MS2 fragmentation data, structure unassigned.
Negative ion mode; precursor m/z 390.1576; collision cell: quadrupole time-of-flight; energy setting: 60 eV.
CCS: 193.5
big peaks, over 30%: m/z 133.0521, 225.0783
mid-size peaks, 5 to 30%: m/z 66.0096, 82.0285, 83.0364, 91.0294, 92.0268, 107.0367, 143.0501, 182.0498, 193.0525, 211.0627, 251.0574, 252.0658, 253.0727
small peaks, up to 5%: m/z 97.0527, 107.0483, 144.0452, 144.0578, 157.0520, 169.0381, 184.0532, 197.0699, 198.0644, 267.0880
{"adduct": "[M-H]-", "formula": "C21H21N5O3", "smiles": "COc1cccc(C2C(C(=O)Nc3ccccc3OC)=C(C)Nc3ncnn32)c1", "name": "N-(2-methoxyphenyl)-7-(3-methoxyphenyl)-5-methyl-4H,7H-[1,2,4]triazolo[1,5-a]pyrimidine-6-carboxamide"}
